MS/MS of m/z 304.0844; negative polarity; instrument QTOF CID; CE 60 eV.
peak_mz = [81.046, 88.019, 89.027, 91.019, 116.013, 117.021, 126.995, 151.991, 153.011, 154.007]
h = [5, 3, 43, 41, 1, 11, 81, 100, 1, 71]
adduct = [M-H]-
candidate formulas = C8H21ClN3O5P (+3.1 ppm), C15H16ClN3O2 (-4.7 ppm), C8H16ClN9S (-6.9 ppm), C10H15F4NO5 (+10.0 ppm); 47 CHNOPSFCl formulas within 10 ppm
formula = C15H16ClN3O2
smiles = C1COc2c(Cl)cccc2C1NC(=O)Cn1cc(C)cn1
